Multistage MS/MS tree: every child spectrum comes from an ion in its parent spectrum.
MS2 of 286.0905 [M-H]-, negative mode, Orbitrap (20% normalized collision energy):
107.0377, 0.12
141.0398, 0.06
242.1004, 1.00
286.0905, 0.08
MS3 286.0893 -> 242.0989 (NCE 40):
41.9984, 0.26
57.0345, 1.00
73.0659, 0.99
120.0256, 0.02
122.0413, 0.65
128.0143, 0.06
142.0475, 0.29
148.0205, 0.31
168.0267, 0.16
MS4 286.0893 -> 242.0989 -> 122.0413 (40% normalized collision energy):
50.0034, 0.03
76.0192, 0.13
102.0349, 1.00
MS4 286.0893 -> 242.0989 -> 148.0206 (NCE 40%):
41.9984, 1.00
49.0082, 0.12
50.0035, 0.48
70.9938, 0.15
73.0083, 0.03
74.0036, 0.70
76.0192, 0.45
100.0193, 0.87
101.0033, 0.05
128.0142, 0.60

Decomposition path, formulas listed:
C13H14F2NO4- -(CO2)-> C12H14F2NO2- -(C5H9FO2)-> C7H5FN-
C13H14F2NO4- -(CO2)-> C12H14F2NO2- -(C4H11FO)-> C8H3FNO-
Identify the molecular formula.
C13H15F2NO4
Elucidated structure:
CC(C)(C)OC(=O)Nc1ccc(C(F)(F)C(=O)O)cc1
Compound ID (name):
2-(4-((tert-Butoxycarbonyl)amino)phenyl)-2,2-difluoroacetic acid
